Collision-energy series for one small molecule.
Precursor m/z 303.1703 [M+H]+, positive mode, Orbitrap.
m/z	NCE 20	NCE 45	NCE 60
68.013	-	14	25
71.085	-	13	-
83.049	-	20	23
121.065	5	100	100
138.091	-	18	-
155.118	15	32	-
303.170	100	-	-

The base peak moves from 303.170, C17H23N2O3+, at the lowest energy to 121.065, C8H9O+, at the highest.
Question: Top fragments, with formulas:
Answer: 155.118 C8H15N2O+; 138.091 C8H12NO+; 121.065 C8H9O+; 83.049 C5H7O+; 71.085 C5H11+; 68.013 C3H2NO+
Question: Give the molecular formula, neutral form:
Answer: C17H22N2O3
Question: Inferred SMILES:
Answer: CC1(C)CC(=O)C=C(NNC(=O)Cc2ccc(OC)cc2)C1
